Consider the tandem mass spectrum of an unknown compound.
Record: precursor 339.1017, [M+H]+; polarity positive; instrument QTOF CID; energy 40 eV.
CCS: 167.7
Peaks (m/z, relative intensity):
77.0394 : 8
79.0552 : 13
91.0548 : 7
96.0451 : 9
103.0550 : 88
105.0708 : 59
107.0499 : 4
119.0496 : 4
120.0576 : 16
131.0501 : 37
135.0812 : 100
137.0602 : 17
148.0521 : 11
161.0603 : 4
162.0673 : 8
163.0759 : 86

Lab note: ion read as [M+H]+, so M = 339.1017 - 1.0073 = 338.0944 Da.
formula_candidates=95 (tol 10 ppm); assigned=C15H18N2O5S; error=+2.3 ppm; rdbe=8
How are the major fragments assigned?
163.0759 C10H11O2+, loss of C5H8N2O3S
148.0521 C9H8O2+, loss of C6H11N2O3S
137.0602 C8H9O2+, loss of C7H10N2O3S
135.0812 C9H11O+, loss of C6H8N2O4S
131.0501 C9H7O+, loss of C6H12N2O4S
120.0576 C8H8O+, loss of C7H11N2O4S
105.0708 C8H9+, loss of C7H10N2O5S
103.0550 C8H7+, loss of C7H12N2O5S
79.0552 C6H7+, loss of C9H12N2O5S
Observed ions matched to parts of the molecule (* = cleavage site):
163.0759 *C1COc2c(cccc2OC)C1
148.0521 *Oc1cccc2c1OCC(*)C2
135.0812 *c1cccc2c1OCC(*)C2
131.0501 *c1cccc2c1OCC(*)C2
Best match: COc1cccc2c1OCC(NS(=O)(=O)Cc1nocc1C)C2 [C15H18N2O5S]
